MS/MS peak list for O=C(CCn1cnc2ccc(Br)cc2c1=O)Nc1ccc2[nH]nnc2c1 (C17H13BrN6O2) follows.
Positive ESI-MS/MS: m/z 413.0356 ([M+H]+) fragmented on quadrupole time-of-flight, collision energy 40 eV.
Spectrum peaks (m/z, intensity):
80.0497 3
105.0450 22
106.0660 3
107.0612 27
108.0449 12
119.0599 3
133.0508 9
135.0664 11
143.0602 4
161.0463 20
171.0684 3
189.0778 49
224.9662 100
278.9794 7
280.9722 6
CCS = 194.9
